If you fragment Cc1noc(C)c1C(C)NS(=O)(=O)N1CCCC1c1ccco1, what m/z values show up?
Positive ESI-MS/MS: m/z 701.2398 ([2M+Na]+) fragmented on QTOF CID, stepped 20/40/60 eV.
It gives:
239.0458 : 152 C8H12N2NaO3S+, 362.1144 : 999 C15H21N3NaO4S+
CCS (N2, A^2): 242.8
